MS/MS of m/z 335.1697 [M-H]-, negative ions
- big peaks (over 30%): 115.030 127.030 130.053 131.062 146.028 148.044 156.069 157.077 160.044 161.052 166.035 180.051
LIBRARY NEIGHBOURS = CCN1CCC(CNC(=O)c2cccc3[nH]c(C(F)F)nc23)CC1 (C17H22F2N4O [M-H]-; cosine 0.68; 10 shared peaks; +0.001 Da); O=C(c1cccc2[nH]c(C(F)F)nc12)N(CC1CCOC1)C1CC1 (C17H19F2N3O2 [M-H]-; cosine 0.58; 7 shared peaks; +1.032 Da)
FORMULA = C17H22F2N4O
SMILES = CCNCC1CCN(C(=O)c2cccc3[nH]c(C(F)F)nc23)CC1
INSTRUMENT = Bruker timsTOF Pro 2
COLLISION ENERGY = 60 eV
CCS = 181.0
